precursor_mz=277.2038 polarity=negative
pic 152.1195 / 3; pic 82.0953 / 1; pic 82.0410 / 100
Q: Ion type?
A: [M-H]-
Q: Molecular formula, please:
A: C15H26N4O
Q: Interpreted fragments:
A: 152.1195 C8H14N3-, 82.0410 C3H4N3-
Q: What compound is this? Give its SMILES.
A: CC(C)CCn1nccc1NC(=O)NC1CCCCC1
Q: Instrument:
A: Bruker timsTOF Pro 2
Q: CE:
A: 40 eV
Q: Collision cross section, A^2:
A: 176.1
